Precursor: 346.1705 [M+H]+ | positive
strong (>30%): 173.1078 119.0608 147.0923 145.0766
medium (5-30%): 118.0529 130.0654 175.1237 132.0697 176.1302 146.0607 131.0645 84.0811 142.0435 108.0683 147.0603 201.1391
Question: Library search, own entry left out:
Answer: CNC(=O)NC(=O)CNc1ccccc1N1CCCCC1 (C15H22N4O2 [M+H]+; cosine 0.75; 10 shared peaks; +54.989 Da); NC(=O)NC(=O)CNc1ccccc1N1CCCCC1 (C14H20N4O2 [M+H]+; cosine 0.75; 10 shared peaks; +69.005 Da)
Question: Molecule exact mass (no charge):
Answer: 345.1623
Question: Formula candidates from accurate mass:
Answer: C17H23N5OS (+2.6 ppm), C16H25ClFN3O2 (+3.7 ppm), C11H23ClF3N7 (-6.8 ppm), C10H24FN5O7 (-8.0 ppm); 46 CHNOPSFCl formulas within 10 ppm
Question: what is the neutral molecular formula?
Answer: C17H23N5OS
Question: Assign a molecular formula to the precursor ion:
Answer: C17H24N5OS+
Question: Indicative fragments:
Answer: 84.0811 = tetrahydropyridinium (piperidine type)
Question: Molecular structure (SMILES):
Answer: C(C)(Sc1nncn1C)C(=O)Nc1ccccc1N1CCCCC1
Question: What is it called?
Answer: 2-[(4-methyl-4H-1,2,4-triazol-3-yl)sulfanyl]-N-[2-(piperidin-1-yl)phenyl]propanamide
Question: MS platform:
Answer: Bruker timsTOF Pro 2
Question: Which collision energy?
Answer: 60 eV
Question: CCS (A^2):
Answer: 178.4
